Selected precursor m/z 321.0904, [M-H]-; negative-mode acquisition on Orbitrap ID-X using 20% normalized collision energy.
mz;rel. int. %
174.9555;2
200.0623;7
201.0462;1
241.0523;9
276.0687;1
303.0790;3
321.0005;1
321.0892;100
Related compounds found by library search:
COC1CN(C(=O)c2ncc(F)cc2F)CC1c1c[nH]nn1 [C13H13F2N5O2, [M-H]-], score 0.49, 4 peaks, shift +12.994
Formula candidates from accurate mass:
C16H11FN6O (-0.5 ppm), C13H20F2N2OS2 (-2.6 ppm), C7H17ClF2N6O4 (+2.8 ppm), C15H15F5O2 (-4.8 ppm); 35 CHNOPSFCl formulas within 5 ppm
What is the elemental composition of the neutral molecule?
C16H11FN6O
What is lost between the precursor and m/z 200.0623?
C5H3N3O
IHD?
14
Q: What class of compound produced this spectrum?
Benzodiazines
What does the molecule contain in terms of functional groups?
amide, benzene ring, aryl fluoride
Which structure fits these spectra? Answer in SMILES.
n1ccnc(C(=O)NNc2nc3cc(F)ccc3n3cccc23)c1
